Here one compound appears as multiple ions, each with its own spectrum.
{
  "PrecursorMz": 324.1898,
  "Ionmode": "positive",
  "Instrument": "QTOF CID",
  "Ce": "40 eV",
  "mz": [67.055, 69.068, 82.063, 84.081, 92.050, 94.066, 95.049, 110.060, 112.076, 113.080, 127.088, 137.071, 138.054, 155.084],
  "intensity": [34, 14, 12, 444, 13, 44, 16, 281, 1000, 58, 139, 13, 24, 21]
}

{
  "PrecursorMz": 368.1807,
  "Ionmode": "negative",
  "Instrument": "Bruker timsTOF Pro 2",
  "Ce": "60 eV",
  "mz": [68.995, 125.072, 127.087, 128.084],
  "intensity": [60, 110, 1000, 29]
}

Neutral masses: 323.1825 from 324.1898 as [M+H]+; 323.1825 from 368.1807 as [M+HCOO]-.
Best-fit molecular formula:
C14H24F3N3O2
Annotated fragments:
from the [M+HCOO]- precursor, 127.087 C6H11N2O-; 125.072 C6H9N2O-; 68.995 CF3-
Structure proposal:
CC(C)(C)CC(NC(=O)N1CCC(C(N)=O)CC1)C(F)(F)F
